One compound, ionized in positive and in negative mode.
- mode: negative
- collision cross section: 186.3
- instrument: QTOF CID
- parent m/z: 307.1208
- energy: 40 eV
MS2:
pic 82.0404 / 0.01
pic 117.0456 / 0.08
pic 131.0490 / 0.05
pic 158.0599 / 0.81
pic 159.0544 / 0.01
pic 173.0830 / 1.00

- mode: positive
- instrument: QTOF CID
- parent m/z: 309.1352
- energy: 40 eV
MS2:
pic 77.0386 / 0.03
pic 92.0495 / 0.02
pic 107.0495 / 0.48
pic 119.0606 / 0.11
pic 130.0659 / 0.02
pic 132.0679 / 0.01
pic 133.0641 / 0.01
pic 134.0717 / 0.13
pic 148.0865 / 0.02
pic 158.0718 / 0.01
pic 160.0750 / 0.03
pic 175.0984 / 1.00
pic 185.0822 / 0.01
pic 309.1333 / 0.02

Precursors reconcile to 308.1281 from 307.1208 as [M-H]-; 308.1279 from 309.1352 as [M+H]+.
Formula: C17H16N4O2. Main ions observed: from the [M-H]- precursor, 173.0830 C9H9N4-. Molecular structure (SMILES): Cn1cnc(-c2cccc(NC(=O)Cc3ccc(O)cc3)c2)n1.
